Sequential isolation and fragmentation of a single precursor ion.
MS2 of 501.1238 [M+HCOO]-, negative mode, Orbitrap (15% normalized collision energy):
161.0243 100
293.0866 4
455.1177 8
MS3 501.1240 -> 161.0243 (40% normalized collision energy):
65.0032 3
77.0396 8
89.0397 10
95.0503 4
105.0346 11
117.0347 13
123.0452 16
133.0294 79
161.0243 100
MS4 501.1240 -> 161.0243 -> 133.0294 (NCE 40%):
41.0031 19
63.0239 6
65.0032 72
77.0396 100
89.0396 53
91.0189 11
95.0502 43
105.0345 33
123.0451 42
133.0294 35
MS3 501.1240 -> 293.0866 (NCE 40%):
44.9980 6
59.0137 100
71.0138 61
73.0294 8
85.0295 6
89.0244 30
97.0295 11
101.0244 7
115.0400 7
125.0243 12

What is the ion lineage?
C21H25O14- -(C12H20O11)-> C9H5O3- -(CO)-> C8H5O2-
C21H25O14- -(C10H8O5)-> C11H17O9-
formula	C20H24O12
smiles	c1cc(OC2OC(COC3OCC(O)(CO)C3O)C(O)C(O)C2O)cc2oc(=O)ccc12
name	apiosylskimmin
main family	Apiaceae
